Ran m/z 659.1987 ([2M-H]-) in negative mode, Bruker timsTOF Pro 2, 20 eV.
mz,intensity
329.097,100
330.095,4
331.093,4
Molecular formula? C17H18N2O3S.
